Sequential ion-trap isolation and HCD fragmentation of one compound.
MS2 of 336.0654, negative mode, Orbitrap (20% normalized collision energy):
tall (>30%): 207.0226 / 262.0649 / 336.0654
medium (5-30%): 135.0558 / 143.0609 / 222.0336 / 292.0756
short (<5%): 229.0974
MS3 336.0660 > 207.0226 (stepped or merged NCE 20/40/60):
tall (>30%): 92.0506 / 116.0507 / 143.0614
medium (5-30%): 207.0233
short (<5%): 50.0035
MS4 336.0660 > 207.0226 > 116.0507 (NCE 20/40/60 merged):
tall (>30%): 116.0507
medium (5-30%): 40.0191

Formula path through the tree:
C14H14N3O5S- -(C5H7NO3)-> C9H7N2O2S-
Adduct: [M-H]-
Formula: C14H15N3O5S
Smiles: O=C(O)C1(NS(=O)(=O)c2cnn(-c3ccccc3)c2)CCOC1
